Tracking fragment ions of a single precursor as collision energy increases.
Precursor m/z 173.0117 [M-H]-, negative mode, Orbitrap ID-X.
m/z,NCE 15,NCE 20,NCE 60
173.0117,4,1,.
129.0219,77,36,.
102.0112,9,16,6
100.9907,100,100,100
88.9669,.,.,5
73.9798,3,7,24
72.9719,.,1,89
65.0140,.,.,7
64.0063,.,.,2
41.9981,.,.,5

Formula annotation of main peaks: 129.0219 C5H6ClN2-, 100.9907 C3H2ClN2-
Predicted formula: C6H7ClN2O2
In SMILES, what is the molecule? O=C(O)c1c(Cl)cnn1CC
